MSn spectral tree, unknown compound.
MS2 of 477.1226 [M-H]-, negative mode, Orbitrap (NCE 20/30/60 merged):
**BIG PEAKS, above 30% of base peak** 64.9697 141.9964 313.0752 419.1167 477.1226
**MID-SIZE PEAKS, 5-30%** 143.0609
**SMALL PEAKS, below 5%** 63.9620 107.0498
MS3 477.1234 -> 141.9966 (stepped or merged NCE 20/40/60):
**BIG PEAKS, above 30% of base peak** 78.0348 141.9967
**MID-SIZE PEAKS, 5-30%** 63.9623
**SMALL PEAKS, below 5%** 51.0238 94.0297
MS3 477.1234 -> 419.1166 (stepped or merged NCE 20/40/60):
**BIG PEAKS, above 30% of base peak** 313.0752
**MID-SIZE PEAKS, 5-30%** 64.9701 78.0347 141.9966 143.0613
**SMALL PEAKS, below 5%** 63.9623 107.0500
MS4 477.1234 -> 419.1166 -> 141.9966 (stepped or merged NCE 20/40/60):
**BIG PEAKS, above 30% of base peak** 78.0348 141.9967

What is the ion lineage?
C24H21N4O5S- -(C19H17N3O3)-> C5H4NO2S-
C24H21N4O5S- -(C2H2O2)-> C22H19N4O3S- -(C17H15N3O)-> C5H4NO2S-
1. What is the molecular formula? C24H22N4O5S
2. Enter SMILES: O=C(O)COc1cccc(CN(Cc2ccc(-n3cccn3)cc2)S(=O)(=O)c2cccnc2)c1
3. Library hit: Taprenepag
